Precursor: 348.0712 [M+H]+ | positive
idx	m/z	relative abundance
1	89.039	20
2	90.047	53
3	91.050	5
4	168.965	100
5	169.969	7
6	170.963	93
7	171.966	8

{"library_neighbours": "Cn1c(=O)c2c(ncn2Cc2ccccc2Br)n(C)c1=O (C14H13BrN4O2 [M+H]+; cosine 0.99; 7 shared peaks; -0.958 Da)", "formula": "C16H18BrN3O", "groups": "amide; benzene ring; imidazole; aryl bromide", "smiles": "O=C(C1CC1)N(CCn1ccnc1)Cc1ccccc1Br", "name": "N-[(2-bromophenyl)methyl]-N-[2-(1H-imidazol-1-yl)ethyl]cyclopropanecarboxamide", "instrument": "Bruker timsTOF Pro 2", "collision_energy": "60 eV", "ccs": "168.5"}
